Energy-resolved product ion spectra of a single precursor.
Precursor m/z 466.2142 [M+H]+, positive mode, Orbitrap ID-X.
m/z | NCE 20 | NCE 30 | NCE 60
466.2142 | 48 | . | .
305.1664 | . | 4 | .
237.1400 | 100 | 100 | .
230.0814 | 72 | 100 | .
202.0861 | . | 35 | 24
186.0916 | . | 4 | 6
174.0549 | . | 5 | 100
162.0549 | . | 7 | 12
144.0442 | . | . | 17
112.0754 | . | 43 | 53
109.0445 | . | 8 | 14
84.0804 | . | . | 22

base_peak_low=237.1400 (C13H18FN2O+); base_peak_high=174.0549 (C10H8NO2+)
{"fragments": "237.1400 C13H18FN2O+; 230.0814 C13H12NO3+; 202.0861 C12H12NO2+; 174.0549 C10H8NO2+; 162.0549 C9H8NO2+; 144.0442 C9H6NO+; 112.0754 C6H10NO+; 109.0445 C7H6F+", "formula": "C26H28FN3O4", "smiles": "Cc1ccc2c(c1)C(=O)N(CCCC(=O)N1CCC(C(=O)NCc3ccc(F)cc3)CC1)C2=O"}
